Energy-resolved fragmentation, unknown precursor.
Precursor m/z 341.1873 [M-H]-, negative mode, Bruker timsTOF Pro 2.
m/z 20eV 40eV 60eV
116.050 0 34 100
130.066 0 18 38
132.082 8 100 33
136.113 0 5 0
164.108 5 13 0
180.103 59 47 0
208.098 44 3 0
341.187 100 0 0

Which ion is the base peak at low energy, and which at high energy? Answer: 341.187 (C20H25N2O3-) and 116.050 (C8H6N-), respectively.
- List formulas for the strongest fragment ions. 208.098 C11H14NO3-; 180.103 C10H14NO2-; 164.108 C10H14NO-; 132.082 C9H10N-; 130.066 C9H8N-; 116.050 C8H6N-
- From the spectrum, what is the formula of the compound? C20H26N2O3
- In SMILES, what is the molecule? O=C(O)C1CC2CCCCC2N1CC(=O)N1c2ccccc2CC1C
